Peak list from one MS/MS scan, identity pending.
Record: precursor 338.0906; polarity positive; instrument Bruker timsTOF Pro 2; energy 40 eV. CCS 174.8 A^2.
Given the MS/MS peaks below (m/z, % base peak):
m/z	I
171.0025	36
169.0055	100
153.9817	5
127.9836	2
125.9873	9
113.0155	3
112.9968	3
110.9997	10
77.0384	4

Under [M+H]+, neutral M equals 338.0906 - 1.0073 = 337.0833 Da.
Accurate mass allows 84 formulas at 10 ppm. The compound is C15H16ClN3O4 (+1.2 ppm, 9 rings plus double bonds).
So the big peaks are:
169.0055 C8H6ClO2+, loss of C7H11N3O2
113.0155 C6H6Cl+, loss of C9H11N3O4
110.9997 C6H4Cl+, loss of C9H13N3O4
77.0384 C6H5+, loss of C9H12ClN3O4; phenyl
The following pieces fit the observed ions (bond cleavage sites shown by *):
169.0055 *C(=O)c1cc(Cl)ccc1OC
113.0155 *c1ccc(Cl)cc1*
110.9997 *c1ccc(Cl)cc1*
Spectrum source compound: COc1ccc(Cl)cc1C(=O)N1CC(O)CC1c1nc(C)no1, C15H16ClN3O4.
